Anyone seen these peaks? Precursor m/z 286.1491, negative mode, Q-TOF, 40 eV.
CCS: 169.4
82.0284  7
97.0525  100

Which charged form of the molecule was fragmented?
[M-H]-
Chemical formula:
C12H19F2N5O
Fragment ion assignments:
97.0525 C3H5N4-; 82.0284 C4H4NO-
Structure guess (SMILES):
Cn1nncc1NC(=O)NCCC1CCC(F)(F)CC1
